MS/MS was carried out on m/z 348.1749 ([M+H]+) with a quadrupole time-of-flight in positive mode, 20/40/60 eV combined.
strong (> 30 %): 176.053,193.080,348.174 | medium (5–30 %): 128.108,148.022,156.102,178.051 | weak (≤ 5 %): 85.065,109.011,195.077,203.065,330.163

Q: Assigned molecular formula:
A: C18H25N3O2S
Q: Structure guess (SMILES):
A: CC(NC(=O)C(C)(C)C)C(=O)NCCCc1nc2ccccc2s1
Q: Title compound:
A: N-[3-(1,3-benzothiazol-2-yl)propyl]-2-(2,2-dimethylpropanamido)propanamide
